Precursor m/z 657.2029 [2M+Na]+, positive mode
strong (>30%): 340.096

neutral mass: 317.1063
formula: C17H16FNO4
precursor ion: C34H32F2N2NaO8+
fragments: 340.096 C17H16FNNaO4+
instrument: Bruker timsTOF Pro 2
collision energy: 40 eV
ccs: 248.1
